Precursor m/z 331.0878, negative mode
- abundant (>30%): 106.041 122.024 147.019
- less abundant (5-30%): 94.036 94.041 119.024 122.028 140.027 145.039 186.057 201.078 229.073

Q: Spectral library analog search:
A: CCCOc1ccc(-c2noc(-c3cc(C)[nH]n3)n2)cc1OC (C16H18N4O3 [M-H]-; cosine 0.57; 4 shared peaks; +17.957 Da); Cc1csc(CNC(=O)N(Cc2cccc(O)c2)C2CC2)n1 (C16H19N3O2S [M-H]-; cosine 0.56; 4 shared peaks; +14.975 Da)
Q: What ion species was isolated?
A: [M-H]-
Q: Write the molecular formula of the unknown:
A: C15H16N4O3S
Q: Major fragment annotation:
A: 122.024 C6H4NO2-; 106.041 C5H4N3-; 94.041 C4H4N3-
Q: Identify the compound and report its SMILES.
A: N(C(=O)CSc1nc(C)cc(N)n1)c1ccc2c(c1)OCCO2
Q: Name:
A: 2-[(4-amino-6-methylpyrimidin-2-yl)sulfanyl]-N-(2,3-dihydro-1,4-benzodioxin-6-yl)acetamide
Q: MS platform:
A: Bruker timsTOF Pro 2
Q: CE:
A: 60 eV
Q: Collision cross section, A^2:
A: 181.0
